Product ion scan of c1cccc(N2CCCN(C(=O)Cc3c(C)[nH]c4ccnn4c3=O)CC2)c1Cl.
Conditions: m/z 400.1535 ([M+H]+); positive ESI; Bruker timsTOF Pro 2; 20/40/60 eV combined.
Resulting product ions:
- faint (0-5%): 183.0690 [C9H12ClN2+]; 168.0583 [C9H11ClN+]; 140.0266 [C7H7ClN+]; 106.0658 [C7H8N+]; 77.0388 [C6H5+]
- moderate (5-30%): 190.0620; 134.0606; 154.0428 [C8H9ClN+]
- intense (30-100%): 162.0666 [C8H8N3O+]; 211.1006 [C11H16ClN2+]; 400.1539 [C20H23ClN5O2+]
